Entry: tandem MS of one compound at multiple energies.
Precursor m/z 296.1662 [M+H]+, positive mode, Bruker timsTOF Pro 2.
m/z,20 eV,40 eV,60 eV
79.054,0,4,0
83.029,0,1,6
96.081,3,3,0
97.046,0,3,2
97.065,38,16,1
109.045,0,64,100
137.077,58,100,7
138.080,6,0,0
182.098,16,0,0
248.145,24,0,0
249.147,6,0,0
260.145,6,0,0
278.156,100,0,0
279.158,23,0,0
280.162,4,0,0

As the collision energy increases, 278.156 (C16H21FNO2+) gives way to 109.045 (C7H6F+) as the dominant ion.
{"formula": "C16H22FNO3", "name": "2-(3-fluorophenyl)-N-[(4-hydroxyoxan-4-yl)methyl]-2-methylpropanamide", "smiles": "CC(C)(C(=O)NCC1(O)CCOCC1)c1cccc(F)c1"}
